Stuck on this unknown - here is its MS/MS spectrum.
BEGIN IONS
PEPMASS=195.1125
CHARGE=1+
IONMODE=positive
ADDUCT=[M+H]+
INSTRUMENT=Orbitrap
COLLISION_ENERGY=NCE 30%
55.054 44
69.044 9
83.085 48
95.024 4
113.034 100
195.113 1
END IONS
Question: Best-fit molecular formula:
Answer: C10H14N2O2
Question: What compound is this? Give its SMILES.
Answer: O=C(O)c1cnn(C2CCCCC2)c1
